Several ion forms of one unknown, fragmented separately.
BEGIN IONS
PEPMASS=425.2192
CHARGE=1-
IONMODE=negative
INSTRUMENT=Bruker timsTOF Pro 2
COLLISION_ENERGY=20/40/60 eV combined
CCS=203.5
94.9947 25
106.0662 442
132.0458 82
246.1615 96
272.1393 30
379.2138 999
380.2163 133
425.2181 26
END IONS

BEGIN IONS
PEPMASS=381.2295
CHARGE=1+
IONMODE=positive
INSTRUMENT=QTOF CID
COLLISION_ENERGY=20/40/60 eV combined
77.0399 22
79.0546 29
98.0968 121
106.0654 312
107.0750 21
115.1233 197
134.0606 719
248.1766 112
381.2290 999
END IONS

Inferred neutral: 380.2210 from 425.2192 as [M+HCOO]-; 380.2222 from 381.2295 as [M+H]+
1. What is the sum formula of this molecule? C22H28N4O2
2. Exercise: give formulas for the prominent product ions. from the [M+H]+ precursor, 248.1766 C14H22N3O+; 134.0606 C8H8NO+; 115.1233 C6H15N2+; 106.0654 C7H8N+; 98.0968 C6H12N+
3. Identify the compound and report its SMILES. Cc1ccncc1CC(=O)NCC1CCCN(C(=O)Cc2cnccc2C)C1
